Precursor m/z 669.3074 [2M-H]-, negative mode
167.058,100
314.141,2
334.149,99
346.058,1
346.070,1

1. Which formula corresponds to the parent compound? C13H20F3N5O2
2. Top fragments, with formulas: 167.058 C6H7N4O2-
3. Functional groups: methoxy, urea, piperidine, trifluoromethyl
4. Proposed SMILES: COCc1nnc(CNC(=O)N2CCCC(C(F)(F)F)C2C)[nH]1
5. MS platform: Bruker timsTOF Pro 2
6. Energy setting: 40 eV
7. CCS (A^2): 259.3
